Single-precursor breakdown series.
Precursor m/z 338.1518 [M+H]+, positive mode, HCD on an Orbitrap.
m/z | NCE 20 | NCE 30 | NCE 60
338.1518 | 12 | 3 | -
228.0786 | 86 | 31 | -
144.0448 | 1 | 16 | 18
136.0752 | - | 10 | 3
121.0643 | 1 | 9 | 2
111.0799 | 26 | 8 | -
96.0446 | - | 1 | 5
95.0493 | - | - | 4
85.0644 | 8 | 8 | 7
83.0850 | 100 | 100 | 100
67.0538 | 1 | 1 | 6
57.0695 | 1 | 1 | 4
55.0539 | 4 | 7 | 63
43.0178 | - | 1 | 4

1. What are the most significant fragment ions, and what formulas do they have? 228.0786 C11H15ClNO2+; 144.0448 C9H6NO+; 111.0799 C7H11O+; 83.0850 C6H11+; 55.0539 C4H7+
2. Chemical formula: C18H24ClNO3
3. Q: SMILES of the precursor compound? O=C(Nc1cc(Cl)ccc1OCC1CCCO1)C1CCCCC1
